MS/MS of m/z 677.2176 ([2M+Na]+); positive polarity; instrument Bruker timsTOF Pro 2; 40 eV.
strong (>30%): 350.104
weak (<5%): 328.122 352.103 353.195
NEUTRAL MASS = 327.1140
FORMULA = C15H21NO5S
PRECURSOR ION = C30H42N2NaO10S2+
FRAGMENTS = 350.104 C15H21NNaO5S+
